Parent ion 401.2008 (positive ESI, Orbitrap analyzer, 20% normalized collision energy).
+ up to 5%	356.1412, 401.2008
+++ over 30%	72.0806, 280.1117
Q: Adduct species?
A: [M+H]+
Q: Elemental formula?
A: C21H28N4O2S
Q: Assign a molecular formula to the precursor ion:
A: C21H29N4O2S+
Q: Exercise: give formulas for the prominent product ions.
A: 280.1117 C13H18N3O2S+, 72.0806 C4H10N+
Q: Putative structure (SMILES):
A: Cc1cccc(NC(=O)CSc2nc(=O)n(CCN(C)C)c3c2CCC3)c1C
